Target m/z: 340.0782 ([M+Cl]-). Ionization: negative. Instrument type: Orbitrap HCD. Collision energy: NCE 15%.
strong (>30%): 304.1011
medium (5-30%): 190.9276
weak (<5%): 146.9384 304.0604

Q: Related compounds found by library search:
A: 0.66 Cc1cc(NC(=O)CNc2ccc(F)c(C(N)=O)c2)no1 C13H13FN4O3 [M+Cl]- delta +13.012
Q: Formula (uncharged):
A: C16H19NO3S
Q: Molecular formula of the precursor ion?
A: C16H19ClNO3S-
Q: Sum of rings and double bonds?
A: 8
Q: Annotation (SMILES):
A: S(=O)(=O)(NCC1(O)CCCC1)c1ccc2ccccc2c1
